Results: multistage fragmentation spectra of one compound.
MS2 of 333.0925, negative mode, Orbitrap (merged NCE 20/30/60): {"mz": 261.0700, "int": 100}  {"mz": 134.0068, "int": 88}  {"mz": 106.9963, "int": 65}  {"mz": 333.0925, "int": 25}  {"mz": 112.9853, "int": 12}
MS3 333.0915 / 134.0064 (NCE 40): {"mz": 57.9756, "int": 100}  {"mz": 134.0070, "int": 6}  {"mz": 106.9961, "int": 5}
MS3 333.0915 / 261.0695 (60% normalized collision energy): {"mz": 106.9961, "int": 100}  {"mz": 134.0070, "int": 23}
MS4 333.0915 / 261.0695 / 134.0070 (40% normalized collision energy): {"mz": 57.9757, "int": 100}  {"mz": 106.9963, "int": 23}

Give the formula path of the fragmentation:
C16H17N2O4S-, minus C9H13NO4 gives C7H4NS-
C16H17N2O4S-, minus C3H4O2 gives C13H13N2O2S-, minus C6H9NO2 gives C7H4NS-
{"adduct": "[M-H]-", "formula": "C16H18N2O4S", "smiles": "O=C(O)CCN(C(=O)c1cccc2scnc12)C1CCOCC1", "name": "3-[1-(1,3-benzothiazol-4-yl)-N-(oxan-4-yl)formamido]propanoic acid"}
